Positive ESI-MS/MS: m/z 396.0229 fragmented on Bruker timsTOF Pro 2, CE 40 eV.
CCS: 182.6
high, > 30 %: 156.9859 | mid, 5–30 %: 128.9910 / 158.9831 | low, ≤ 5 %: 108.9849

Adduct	[M+H]+
Candidate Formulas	C16H11ClFN3O4S (+3.4 ppm), C11H11F2N5O5S2 (-3.4 ppm), C13H15ClNO9P (-4.2 ppm); 205 CHNOPSFCl formulas within 10 ppm
Formula	C16H11ClFN3O4S
Smiles	Nc1cc(OC(=O)c2ccc(F)cc2Cl)nn1S(=O)(=O)c1ccccc1
